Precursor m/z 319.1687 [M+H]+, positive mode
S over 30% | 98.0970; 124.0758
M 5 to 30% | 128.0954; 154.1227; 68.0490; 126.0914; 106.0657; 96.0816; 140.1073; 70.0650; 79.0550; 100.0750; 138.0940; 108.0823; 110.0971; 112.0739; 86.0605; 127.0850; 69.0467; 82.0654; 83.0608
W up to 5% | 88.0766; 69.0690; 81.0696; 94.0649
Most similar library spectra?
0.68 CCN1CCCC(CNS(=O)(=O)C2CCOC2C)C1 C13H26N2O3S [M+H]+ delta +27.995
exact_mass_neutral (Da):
318.1613
Formula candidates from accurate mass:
C14H26N2O4S (+0.3 ppm), C9H21F3N6O3 (-4.1 ppm), C9H24ClFN6O3 (+10.0 ppm); 33 CHNOPSFCl formulas within 10 ppm
MolecularFormula:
C14H26N2O4S
What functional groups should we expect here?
amide, sulfone, tertiary amine, morpholine, pyrrolidine
Can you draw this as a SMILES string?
CCC1CN(C(=O)C(C)S(C)(=O)=O)CC1N1CCOCC1
Instrument:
Bruker timsTOF Pro 2
Which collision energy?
60 eV
CCS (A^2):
167.7
